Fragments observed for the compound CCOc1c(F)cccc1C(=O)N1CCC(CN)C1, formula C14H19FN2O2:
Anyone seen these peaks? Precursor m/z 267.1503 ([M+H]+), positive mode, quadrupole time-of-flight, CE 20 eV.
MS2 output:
139.020:154 139.056:285 149.041:27 167.052:999 180.083:23 249.140:22 267.151:646
CCS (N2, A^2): 157.6
